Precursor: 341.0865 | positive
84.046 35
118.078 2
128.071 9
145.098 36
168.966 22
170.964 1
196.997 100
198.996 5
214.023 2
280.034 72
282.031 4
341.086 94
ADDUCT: [M+H]+
NEUTRAL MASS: 340.0786
FORMULA: C15H21BrN2O2
NAME: N-[1-(4-bromophenyl)propyl]-2-(morpholin-2-yl)acetamide
SMILES: CCC(NC(=O)CC1CNCCO1)c1ccc(Br)cc1
INSTRUMENT: Bruker timsTOF Pro 2
COLLISION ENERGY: 20 eV
CCS: 179.5
